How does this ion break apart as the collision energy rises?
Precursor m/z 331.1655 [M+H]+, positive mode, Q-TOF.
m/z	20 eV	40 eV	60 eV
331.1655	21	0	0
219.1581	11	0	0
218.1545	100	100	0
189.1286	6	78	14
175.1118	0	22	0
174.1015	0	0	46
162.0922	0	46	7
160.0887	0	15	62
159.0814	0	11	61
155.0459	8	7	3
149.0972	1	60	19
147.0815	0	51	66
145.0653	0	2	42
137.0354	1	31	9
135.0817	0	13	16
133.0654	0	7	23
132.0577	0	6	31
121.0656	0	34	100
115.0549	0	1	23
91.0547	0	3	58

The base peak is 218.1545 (C14H20NO+) when the collision energy is low and 121.0656 (C8H9O+) when it is high.
Fragments: 218.1545 C14H20NO+, 189.1286 C13H17O+, 175.1118 C12H15O+, 162.0922 C10H12NO+, 160.0887 C11H12O+, 159.0814 C11H11O+, 149.0972 C10H13O+, 147.0815 C10H11O+
Formula: C18H22N2O4
Smiles: c1(C(=O)O)coc(CN2CCC(c3cccc(OC)c3)C2(C)C)n1
